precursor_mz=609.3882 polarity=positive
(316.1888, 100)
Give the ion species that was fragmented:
[2M+Na]+
What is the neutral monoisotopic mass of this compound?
293.1991
Determine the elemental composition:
C17H27NO3
Assign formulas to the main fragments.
316.1888 C17H27NNaO3+
Instrument:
Bruker timsTOF Pro 2
Which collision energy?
20 eV
Collision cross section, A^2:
247.4
